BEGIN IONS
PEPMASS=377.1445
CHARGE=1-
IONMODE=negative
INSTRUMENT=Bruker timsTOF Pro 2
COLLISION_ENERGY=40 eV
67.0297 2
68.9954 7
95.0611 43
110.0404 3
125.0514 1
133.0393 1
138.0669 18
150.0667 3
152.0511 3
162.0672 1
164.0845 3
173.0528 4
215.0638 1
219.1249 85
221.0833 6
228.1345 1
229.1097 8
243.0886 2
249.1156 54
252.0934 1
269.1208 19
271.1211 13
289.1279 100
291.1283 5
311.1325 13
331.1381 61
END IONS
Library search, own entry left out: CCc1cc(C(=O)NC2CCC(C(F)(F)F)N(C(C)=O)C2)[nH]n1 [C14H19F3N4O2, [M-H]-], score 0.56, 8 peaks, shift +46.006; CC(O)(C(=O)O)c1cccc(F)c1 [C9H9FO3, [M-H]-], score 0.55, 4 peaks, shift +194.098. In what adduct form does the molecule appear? [M+HCOO]-. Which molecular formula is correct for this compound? C14H19F3N4O2. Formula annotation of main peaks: 331.1381 C14H18F3N4O2-, 311.1325 C14H17F2N4O2-, 289.1279 C12H16F3N4O-, 249.1156 C12H14FN4O-, 229.1097 C12H13N4O-, 219.1249 C11H15N4O-, 138.0669 C6H8N3O-, 95.0611 C5H7N2-. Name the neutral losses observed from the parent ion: CH2O2 (formic acid from the adduct) to 331.1381. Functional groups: amide; piperidine; pyrazole; trifluoromethyl. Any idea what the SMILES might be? CCn1cc(C(=O)NC2CCC(C(F)(F)F)N(C(C)=O)C2)cn1.
